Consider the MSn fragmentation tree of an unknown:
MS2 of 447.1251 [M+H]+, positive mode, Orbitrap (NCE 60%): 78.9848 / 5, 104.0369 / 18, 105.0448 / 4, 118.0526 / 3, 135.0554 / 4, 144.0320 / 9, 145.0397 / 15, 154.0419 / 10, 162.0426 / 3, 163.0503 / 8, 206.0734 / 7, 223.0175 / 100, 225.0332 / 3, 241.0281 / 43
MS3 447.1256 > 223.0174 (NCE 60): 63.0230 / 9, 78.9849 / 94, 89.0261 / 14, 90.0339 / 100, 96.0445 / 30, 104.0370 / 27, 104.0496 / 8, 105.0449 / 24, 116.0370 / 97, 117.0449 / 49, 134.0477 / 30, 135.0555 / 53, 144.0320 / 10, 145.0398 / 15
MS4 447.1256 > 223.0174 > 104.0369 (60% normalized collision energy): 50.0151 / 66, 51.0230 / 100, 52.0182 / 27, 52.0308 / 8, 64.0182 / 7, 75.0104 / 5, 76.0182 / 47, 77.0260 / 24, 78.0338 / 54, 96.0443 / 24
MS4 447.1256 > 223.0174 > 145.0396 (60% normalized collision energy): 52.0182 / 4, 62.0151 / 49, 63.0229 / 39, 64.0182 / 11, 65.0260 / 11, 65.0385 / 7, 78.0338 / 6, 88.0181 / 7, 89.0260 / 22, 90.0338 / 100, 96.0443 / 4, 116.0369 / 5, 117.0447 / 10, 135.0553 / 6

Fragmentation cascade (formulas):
C21H24ClN4O3S+ -(C12H17ClN2)-> C9H7N2O3S+ -(CH2O2S)-> C8H5N2O+
1. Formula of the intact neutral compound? C21H23ClN4O3S
2. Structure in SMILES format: Cc1ccc(Cl)cc1N1CCC(CNC(=O)c2nc(S(C)(=O)=O)n3ccccc23)C1
